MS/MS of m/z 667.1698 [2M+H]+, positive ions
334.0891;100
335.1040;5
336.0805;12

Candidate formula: C12H19N3O4S2
Please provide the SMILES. C1CN(CCO)CCN1C(=O)c1cc(S(N)(=O)=O)c(C)s1
What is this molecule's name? 5-[4-(2-hydroxyethyl)piperazine-1-carbonyl]-2-methylthiophene-3-sulfonamide
Which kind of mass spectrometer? Bruker timsTOF Pro 2
Energy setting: 20 eV
Collision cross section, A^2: 270.2
